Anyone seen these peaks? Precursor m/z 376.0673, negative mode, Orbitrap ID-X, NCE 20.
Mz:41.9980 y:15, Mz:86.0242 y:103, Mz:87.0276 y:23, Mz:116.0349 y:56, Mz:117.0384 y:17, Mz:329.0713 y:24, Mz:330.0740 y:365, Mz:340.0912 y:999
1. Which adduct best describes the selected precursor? [M+Cl]-
2. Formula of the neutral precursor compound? C15H14F3N3O3
3. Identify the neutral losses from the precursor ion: ClH (hydrogen chloride) to 340.0912
4. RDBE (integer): 9
5. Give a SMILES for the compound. O=C(Nc1ccc(C(F)(F)F)nc1)c1coc(C2CCOCC2)n1
